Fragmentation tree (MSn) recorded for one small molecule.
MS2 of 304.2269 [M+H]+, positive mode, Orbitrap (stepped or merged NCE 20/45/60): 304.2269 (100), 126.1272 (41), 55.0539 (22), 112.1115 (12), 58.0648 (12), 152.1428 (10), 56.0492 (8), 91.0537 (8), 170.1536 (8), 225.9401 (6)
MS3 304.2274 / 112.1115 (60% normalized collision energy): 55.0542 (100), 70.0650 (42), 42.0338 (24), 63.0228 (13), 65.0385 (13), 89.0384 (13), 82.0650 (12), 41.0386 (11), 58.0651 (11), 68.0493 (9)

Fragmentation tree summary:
C19H30NO2+, minus C12H16O2 gives C7H14N+
{"formula": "C19H29NO2", "smiles": "C=CCc1ccccc1OCC(O)CN1C(C)CCCC1C"}
